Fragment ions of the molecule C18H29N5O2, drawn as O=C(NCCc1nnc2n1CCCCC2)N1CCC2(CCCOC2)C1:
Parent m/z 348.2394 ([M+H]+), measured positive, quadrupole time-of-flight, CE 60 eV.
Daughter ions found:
  207.1246,100
  164.1188,90
  122.0719,54
  109.0641,34
  108.0563,19
  136.0874,12
  151.1109,11
  165.0779,10
